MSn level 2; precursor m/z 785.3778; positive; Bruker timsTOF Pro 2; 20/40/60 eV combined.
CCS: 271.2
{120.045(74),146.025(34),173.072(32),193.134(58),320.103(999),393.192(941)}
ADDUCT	[2M+H]+
FORMULA	C22H24N4O3
FRAGMENTS	393.192 C22H25N4O3+; 320.103 C18H14N3O3+; 193.134 C11H17N2O+; 146.025 C8H4NO2+; 120.045 C7H6NO+
NAME	N,N-diethyl-4-[2-(3-methyl-4-oxo-3,4-dihydrophthalazin-1-yl)acetamido]benzamide
SMILES	CCN(CC)C(=O)c1ccc(NC(=O)Cc2nn(C)c(=O)c3ccccc23)cc1
